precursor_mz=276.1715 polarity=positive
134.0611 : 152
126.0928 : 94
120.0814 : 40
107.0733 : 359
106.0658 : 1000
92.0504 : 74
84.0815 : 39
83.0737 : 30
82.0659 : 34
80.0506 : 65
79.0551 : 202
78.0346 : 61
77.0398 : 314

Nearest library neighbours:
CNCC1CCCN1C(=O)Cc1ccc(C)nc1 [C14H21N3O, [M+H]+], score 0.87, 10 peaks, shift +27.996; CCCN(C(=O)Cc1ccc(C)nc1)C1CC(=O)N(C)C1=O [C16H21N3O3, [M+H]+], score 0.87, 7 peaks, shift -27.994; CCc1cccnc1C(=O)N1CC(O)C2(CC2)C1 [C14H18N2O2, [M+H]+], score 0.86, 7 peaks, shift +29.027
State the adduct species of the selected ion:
[M+H]+
Formula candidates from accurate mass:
C13H26NO3P (-2.9 ppm), C15H21N3O2 (+3.1 ppm), C14H26ClNO2 (-3.6 ppm), C10H21F4N3O (+7.8 ppm), C8H18FN9O (+8.7 ppm); 9 CHNOPSFCl formulas within 10 ppm
What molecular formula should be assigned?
C15H21N3O2
Which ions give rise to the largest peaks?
107.0733 C7H9N+, 106.0658 C7H8N+, 77.0398 C6H5+
What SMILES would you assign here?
Cc1ccncc1CC(=O)N1CCCC(CC(N)=O)C1
Instrument:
Bruker timsTOF Pro 2
Which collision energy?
60 eV
Collision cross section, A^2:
163.4
